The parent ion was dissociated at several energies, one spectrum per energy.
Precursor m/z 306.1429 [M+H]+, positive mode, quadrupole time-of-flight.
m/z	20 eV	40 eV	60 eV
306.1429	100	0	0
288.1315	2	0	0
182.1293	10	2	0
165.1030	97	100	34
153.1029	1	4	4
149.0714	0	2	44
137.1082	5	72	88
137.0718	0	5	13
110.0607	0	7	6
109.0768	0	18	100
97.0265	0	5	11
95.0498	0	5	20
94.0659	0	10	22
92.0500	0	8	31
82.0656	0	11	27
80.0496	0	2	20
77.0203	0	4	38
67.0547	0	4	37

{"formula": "C13H18F3N3O2", "smiles": "CCc1n[nH]c(=O)c(CNC(=O)C(C)C(F)(F)F)c1CC"}
